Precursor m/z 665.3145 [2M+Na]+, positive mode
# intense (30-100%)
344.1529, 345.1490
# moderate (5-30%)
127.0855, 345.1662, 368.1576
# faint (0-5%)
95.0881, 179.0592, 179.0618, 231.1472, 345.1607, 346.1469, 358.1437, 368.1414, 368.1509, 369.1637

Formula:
C15H23N5OS
Formula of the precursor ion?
C30H46N10NaO2S2+
Which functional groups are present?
urea, pyrazole, thiazole
Structure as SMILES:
CCn1nc(C)c(NC(=O)NCC(C)c2nc(C)cs2)c1C
Instrument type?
Bruker timsTOF Pro 2
Energy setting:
stepped 20/40/60 eV
CCS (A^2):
263.4
